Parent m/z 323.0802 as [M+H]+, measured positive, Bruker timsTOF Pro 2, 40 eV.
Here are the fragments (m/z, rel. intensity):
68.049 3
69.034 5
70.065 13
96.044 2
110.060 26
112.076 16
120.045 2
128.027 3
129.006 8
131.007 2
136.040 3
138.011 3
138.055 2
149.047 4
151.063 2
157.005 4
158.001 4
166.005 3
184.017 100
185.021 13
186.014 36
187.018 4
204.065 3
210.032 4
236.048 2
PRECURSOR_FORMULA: C15H16ClN2O4+. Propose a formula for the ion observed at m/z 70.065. C4H8N+. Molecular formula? C15H15ClN2O4. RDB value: 9. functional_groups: amide; benzene ring; aryl chloride. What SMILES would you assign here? c1c(Cl)c(NC(=O)Cc2c(C)noc2C)cc2c1OCCO2.
